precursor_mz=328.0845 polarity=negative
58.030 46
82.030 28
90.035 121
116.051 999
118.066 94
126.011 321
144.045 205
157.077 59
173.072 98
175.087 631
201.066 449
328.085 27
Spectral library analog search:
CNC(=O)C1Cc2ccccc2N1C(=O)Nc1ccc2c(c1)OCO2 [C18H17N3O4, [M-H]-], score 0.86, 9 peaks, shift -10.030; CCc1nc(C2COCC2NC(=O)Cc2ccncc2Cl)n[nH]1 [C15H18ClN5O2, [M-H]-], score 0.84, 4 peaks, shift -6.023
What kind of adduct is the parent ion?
[M-H]-
Candidate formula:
C17H16ClN3O2
Annotate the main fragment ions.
201.066 C11H9N2O2-; 175.087 C10H11N2O-; 116.051 C8H6N-
How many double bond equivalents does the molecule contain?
11
Structure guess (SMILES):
CNC(=O)C1Cc2ccccc2N1C(=O)Nc1ccccc1Cl
Instrument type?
Orbitrap ID-X, MSn scans merged into one pseudo-MS2
CE:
NCE 15/20/40/60 merged
